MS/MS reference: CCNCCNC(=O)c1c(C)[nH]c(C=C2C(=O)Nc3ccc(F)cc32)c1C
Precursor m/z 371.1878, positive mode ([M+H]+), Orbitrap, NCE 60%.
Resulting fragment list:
189.0464  18, 214.0669  25, 227.0989  19 "C14H12FN2+", 238.0668  59 "C15H9FNO+", 255.0932  49 "C15H12FN2O+", 283.0889  100 "C16H12FN2O2+"
